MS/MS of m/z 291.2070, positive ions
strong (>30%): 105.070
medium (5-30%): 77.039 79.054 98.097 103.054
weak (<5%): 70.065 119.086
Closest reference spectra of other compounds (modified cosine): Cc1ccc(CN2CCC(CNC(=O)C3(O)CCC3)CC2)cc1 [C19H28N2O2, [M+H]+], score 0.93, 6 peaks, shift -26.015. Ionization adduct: [M+H]+. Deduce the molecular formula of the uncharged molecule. C17H26N2O2. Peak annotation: 105.070 C8H9+; 103.054 C8H7+; 98.097 C6H12N+; 79.054 C6H7+; 77.039 C6H5+. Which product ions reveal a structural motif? 77.039 = phenyl. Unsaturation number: 6. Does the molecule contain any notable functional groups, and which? amide; alcohol; secondary amine; benzene ring; piperidine. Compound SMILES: CC1(C(=O)N(CCO)CCc2ccccc2)CCCNC1. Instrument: Bruker timsTOF Pro 2. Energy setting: 60 eV. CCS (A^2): 162.2.
